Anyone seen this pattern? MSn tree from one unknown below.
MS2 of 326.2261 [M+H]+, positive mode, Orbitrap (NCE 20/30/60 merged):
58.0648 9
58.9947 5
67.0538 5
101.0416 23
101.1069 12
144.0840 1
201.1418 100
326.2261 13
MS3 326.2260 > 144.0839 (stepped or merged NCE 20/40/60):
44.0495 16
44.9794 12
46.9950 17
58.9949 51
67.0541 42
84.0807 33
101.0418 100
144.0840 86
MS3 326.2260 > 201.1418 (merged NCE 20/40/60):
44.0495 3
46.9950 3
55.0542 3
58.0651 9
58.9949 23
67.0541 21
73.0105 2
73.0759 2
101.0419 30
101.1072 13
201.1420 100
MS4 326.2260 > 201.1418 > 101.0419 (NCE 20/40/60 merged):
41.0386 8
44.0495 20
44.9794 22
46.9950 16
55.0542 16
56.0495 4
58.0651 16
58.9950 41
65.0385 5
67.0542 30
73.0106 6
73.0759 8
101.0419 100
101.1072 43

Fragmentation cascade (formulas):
C17H32N3OS+ -(C10H18N2O)-> C7H14NS+
C17H32N3OS+ -(C7H11NO)-> C10H21N2S+ -(C5H12N2)-> C5H9S+
1. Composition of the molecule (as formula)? C17H31N3OS
2. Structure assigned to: N-cyclohexyl-4-(thian-4-yl)-1,4-diazepane-1-carboxamide
3. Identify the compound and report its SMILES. O=C(NC1CCCCC1)N1CCCN(C2CCSCC2)CC1
